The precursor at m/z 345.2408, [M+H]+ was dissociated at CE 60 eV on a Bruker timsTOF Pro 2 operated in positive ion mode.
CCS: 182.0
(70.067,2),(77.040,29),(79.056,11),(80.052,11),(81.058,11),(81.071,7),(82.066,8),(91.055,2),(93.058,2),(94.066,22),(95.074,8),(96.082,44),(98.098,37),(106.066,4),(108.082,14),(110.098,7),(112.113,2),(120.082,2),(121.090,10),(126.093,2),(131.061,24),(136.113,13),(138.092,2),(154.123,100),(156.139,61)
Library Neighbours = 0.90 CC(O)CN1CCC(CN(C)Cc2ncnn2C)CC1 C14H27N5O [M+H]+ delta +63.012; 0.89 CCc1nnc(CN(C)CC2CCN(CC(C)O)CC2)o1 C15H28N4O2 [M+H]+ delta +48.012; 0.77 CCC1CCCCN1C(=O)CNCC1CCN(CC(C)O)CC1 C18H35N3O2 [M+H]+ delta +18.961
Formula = C18H28N6O
Smiles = CC(O)CN1CCC(CN(C)Cc2nnnn2-c2ccccc2)CC1
